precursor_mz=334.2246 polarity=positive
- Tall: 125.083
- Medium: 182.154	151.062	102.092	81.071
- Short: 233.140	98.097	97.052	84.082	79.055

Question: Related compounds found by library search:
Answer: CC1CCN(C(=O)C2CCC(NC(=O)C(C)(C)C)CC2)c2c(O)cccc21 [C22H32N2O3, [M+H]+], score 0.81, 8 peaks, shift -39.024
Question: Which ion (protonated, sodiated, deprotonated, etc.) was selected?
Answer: [M+H]+
Question: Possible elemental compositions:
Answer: C17H27N5O2 (+2.5 ppm), C16H32ClN3O2 (-2.9 ppm), C14H31N5O2S (-7.6 ppm); 13 CHNOPSFCl formulas within 10 ppm
Question: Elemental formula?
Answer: C17H27N5O2
Question: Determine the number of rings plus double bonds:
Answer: 7
Question: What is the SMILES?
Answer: CC(C)(C)C(=O)NC1CCC(C(=O)Nc2nncn2C2CC2)CC1
Question: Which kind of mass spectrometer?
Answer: Bruker timsTOF Pro 2
Question: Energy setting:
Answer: 40 eV
Question: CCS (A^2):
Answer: 186.9
